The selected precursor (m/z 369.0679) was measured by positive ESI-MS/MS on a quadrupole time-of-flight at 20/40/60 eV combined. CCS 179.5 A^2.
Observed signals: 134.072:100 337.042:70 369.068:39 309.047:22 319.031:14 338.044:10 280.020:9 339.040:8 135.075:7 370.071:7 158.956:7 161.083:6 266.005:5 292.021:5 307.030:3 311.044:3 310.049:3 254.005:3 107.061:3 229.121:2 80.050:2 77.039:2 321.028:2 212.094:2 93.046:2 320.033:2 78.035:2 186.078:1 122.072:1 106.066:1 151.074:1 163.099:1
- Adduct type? [M+H]+
- What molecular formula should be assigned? C13H17BrN6O2
- What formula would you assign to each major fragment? 337.042 C12H14BrN6O+, 309.047 C11H14BrN6+, 134.072 C7H8N3+
- 2D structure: COCc1nc2n(n1)CC(NC(=O)Cn1cc(Br)cn1)CC2
